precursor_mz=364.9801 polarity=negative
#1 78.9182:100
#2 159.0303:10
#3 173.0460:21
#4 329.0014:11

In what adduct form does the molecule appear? [M+Cl]-
Computed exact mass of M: 330.0116
Neutral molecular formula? C14H11BrN4O
Which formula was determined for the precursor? C14H11BrClN4O-
Assigned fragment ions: 329.0014 C14H10BrN4O-; 173.0460 C8H5N4O-; 78.9182 Br-
Losses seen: ClH (hydrogen chloride) to 329.0014
Total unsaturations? 11
Write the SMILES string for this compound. Cc1cc2ncc(NC(=O)c3cccc(Br)c3)cn2n1
Instrument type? Orbitrap ID-X
CE: NCE 60
